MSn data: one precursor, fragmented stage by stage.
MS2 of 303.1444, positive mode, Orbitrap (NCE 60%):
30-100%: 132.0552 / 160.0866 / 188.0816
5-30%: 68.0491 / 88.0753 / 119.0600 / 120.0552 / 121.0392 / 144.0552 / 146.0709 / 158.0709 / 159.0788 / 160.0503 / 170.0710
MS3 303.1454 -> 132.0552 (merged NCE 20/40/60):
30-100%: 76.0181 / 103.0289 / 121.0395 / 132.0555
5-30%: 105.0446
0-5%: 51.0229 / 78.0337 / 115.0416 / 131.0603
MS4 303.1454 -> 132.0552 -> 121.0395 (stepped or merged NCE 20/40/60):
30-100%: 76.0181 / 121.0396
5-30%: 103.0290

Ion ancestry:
C15H19N4O3+ -(C8H13NO3)-> C7H6N3+
Q: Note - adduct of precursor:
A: [M+H]+
Q: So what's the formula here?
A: C15H18N4O3
Q: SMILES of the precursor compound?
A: C1COCCN1C(=O)C1CN(c2cc(C#N)ccn2)CCO1
Q: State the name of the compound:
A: 2-[2-(morpholine-4-carbonyl)morpholin-4-yl]pyridine-4-carbonitrile
